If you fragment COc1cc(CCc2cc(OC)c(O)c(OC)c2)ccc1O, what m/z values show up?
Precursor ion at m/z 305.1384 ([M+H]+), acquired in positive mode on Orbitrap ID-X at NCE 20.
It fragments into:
(151.075,100) C9H11O2+; (181.086,73) C10H13O3+; (137.059,12) C8H9O2+; (167.070,8) C9H11O3+
